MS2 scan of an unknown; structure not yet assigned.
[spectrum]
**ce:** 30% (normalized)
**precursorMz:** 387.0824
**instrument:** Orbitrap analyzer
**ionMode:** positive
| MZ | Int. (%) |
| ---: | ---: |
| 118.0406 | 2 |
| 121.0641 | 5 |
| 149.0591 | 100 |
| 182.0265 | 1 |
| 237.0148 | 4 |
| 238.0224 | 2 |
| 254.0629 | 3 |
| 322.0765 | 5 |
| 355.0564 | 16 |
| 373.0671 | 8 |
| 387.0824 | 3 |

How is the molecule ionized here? [M+H]+. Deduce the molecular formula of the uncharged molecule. C19H18N2O3S2. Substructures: ester; methoxy; thioether; benzene ring; thiophene; pyrimidine. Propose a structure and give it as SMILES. COC(=O)c1ccc(CSc2nc3sc4c(c3c(=O)n2C)CCC4)cc1.
